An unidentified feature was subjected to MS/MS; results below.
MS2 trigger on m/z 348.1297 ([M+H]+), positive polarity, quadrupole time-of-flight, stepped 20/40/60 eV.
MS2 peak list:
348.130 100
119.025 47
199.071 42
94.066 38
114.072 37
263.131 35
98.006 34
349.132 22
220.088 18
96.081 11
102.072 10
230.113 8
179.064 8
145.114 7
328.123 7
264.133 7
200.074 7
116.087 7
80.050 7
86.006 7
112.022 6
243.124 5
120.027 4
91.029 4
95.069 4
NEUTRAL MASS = 347.1216
PRECURSOR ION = C16H19FN5OS+
FORMULA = C16H18FN5OS
RDBE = 10
SMILES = CN(CC1CC(F)CN1Cc1nccs1)C(=O)c1c[nH]c(C#N)c1
